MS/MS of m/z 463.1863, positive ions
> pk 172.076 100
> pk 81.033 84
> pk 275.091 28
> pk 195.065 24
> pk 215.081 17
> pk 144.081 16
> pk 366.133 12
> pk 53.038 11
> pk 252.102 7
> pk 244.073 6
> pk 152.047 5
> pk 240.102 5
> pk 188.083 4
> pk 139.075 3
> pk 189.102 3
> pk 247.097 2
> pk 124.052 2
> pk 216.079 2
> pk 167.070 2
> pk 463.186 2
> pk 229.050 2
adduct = [M+H]+
formula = C26H26N2O6
fragments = 275.091 C15H15O5+, 215.081 C12H11N2O2+, 195.065 C10H11O4+, 172.076 C11H10NO+, 81.033 C5H5O+
groups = amide; methoxy; benzene ring; pyridine; furan
smiles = COc1cc(C(=O)N(Cc2ccco2)Cc2cc3ccc(C)cc3[nH]c2=O)cc(OC)c1OC
instrument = Orbitrap ID-X
collision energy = stepped or merged NCE 20/30/60
